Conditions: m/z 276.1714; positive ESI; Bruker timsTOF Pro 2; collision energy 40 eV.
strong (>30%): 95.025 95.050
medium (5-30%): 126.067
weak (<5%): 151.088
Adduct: [M+H]+. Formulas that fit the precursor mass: C8H21N9S (+0.2 ppm), C15H21N3O2 (+2.7 ppm), C14H26ClNO2 (-3.9 ppm), C10H22ClN7 (+5.8 ppm), C8H18FN9O (+8.3 ppm); 9 CHNOPSFCl formulas within 10 ppm. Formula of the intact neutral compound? C15H21N3O2. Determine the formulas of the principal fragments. 151.088 C8H11N2O+; 126.067 C5H8N3O+; 95.050 C6H7O+; 95.025 C4H3N2O+. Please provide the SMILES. Cc1occc1CN(C)C(=O)c1cnn(C(C)(C)C)c1.
